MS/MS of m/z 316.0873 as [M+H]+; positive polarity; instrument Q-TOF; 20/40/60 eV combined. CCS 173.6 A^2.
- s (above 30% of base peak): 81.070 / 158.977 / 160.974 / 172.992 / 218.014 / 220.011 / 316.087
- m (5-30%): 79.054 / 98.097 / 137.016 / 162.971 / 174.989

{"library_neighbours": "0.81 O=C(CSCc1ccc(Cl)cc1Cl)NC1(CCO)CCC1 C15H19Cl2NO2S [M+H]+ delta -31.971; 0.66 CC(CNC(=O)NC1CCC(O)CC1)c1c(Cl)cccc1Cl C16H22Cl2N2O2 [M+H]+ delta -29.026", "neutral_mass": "315.0793", "candidate_formulas": "C15H19Cl2NO2 (+2.3 ppm), C10H16ClF6NO (-7.7 ppm), C11H23ClNO3PS (-7.8 ppm), C11H19F2NO3S2 (+8.2 ppm), C10H17Cl2F2N5 (-9.2 ppm); 58 CHNOPSFCl formulas within 10 ppm", "formula": "C15H19Cl2NO2", "fragments": "218.014 C9H10Cl2NO+, 172.992 C8H7Cl2+, 158.977 C7H5Cl2+, 137.016 C8H6Cl+, 98.097 C6H12N+, 81.070 C6H9+, 79.054 C6H7+", "smiles": "Clc1ccc(CCC(=O)NC2CCC(O)CC2)c(Cl)c1"}
